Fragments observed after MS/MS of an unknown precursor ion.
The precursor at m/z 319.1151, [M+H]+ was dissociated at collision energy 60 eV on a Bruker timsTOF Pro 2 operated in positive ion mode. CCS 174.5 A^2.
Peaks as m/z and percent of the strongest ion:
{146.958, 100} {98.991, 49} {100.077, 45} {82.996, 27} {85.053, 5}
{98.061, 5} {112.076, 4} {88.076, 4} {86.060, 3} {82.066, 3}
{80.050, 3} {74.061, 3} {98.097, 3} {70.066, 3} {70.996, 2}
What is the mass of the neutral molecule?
318.1072
Assigned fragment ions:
146.958 C4H3O2S2+; 100.077 C5H10NO+; 82.996 C4H3S+
Key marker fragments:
100.077 = methylene-morpholinium
Molecular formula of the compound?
C13H22N2O3S2
What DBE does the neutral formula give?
4
Name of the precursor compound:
N-{[4-(2-methylpropyl)morpholin-2-yl]methyl}thiophene-2-sulfonamide
Report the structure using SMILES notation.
CC(C)CN1CCOC(CNS(=O)(=O)c2cccs2)C1
